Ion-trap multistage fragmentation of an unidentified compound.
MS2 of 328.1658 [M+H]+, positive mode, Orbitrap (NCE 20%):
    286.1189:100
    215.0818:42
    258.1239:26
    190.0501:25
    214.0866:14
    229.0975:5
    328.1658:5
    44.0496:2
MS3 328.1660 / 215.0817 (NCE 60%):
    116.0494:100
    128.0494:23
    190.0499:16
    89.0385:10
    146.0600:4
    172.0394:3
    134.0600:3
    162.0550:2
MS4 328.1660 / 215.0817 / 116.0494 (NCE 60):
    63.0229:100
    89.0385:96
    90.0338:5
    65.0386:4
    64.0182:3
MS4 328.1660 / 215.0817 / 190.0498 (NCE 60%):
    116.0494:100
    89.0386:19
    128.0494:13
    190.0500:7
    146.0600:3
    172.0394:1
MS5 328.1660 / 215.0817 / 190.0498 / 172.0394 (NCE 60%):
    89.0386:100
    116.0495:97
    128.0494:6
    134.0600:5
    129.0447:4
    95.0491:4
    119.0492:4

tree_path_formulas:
C18H22N3O3+, minus C6H11NO gives C12H11N2O2+, minus C4H5NO2 gives C8H6N+
Based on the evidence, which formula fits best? C18H21N3O3
Candidate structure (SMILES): CCCOc1nc2ccccc2cc1C(=O)N1CCCNC(=O)C1
